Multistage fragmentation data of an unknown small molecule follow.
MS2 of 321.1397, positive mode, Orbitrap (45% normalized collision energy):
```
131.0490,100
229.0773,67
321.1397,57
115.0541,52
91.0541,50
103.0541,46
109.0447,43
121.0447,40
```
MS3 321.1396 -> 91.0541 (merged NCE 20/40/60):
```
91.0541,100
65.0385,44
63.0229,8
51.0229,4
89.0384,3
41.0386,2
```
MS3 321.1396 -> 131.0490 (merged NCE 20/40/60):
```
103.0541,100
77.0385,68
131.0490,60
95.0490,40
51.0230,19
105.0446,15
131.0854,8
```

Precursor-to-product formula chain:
C20H18FN2O+ -(C13H11FN2O)-> C7H7+
How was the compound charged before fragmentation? [M+H]+. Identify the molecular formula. C20H17FN2O. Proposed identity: 5-(4-fluorophenyl)-3-methyl-7-phenyl-7,8-dihydro-6H-isoxazolo[4,5-b]azepine. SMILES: Cc1noc2c1N=C(c1ccc(F)cc1)CC(c1ccccc1)C2.
